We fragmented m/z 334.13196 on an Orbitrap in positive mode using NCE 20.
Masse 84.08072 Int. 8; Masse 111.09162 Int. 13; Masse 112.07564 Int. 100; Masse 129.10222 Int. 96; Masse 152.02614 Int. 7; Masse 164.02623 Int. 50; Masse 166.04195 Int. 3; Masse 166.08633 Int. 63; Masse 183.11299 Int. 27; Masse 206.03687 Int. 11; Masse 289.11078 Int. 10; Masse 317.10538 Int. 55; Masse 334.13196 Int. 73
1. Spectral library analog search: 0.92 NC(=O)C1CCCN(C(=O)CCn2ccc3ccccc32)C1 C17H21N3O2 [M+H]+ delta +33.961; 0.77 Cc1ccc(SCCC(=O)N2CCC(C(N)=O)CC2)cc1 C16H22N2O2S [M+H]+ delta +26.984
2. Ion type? [M+H]+
3. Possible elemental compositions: C17H20ClN3O2 (+0.8 ppm), C10H20ClN9S (-1.2 ppm), C16H25Cl2NO2 (-4.7 ppm), C12H20ClF4N3O (+4.7 ppm); 26 CHNOPSFCl formulas within 5 ppm
4. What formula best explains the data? C17H20ClN3O2
5. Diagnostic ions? 84.08072 = tetrahydropyridinium (piperidine type)
6. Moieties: amide; benzene ring; indole; piperidine; aryl chloride
7. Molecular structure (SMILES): NC(=O)C1CCCN(C(=O)CCn2ccc3cc(Cl)ccc32)C1
